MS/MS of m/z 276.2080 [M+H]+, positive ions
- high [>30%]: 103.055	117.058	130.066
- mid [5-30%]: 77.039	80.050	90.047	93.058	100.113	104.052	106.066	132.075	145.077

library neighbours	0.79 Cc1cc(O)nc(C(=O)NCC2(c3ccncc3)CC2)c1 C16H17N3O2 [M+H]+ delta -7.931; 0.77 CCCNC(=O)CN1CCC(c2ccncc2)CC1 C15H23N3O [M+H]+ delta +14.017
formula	C16H25N3O
fragments	145.077 C9H9N2+; 130.066 C9H8N+; 117.058 C8H7N+; 103.055 C8H7+; 80.050 C5H6N+
smiles	CNC(CC(C)C)C(=O)NC(c1ccncc1)C1CC1
name	(2S)-N-[cyclopropyl(pyridin-4-yl)methyl]-4-methyl-2-(methylamino)pentanamide
instrument	Bruker timsTOF Pro 2
collision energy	60 eV
ccs	175.8
